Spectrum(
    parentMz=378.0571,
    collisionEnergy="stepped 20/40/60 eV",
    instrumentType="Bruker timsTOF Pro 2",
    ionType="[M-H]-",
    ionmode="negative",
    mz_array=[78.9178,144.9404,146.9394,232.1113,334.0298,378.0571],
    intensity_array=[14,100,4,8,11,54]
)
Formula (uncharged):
C15H18BrN5O2
Annotated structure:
C1c2c(C(=O)N3CC(n4cc(Br)cn4)C3)n[nH]c2C(C)OC1C
